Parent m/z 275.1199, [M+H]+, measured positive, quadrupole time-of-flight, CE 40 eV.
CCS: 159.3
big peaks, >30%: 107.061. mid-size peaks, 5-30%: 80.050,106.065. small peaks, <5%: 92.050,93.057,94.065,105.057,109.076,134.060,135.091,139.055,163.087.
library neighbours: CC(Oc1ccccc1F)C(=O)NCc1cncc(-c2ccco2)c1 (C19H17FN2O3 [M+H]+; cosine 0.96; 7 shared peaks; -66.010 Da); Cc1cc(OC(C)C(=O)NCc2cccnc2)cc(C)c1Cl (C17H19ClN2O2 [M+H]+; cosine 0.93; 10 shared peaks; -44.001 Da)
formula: C15H15FN2O2
fragments: 163.087 C9H11N2O+, 107.061 C6H7N2+, 93.057 C6H7N+, 92.050 C6H6N+, 80.050 C5H6N+
smiles: c1ccc(F)cc1OC(C)C(=O)NCc1cccnc1
